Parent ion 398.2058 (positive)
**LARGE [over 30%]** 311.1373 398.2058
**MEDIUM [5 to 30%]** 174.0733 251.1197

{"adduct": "[M+H]+", "formula": "C20H26F3N3O2", "fragments": "311.1373 C16H18F3N2O+, 251.1197 C13H16FN2O2+", "neutral_losses": "C4H9NO (morpholine) to 311.1373", "rdbe": "8", "smiles": "O=C(NCC(c1ccccc1F)N1CCOCC1)N1CCC2(CC1)CC2(F)F", "instrument": "Bruker timsTOF Pro 2", "collision_energy": "20 eV", "ccs": "192.0"}
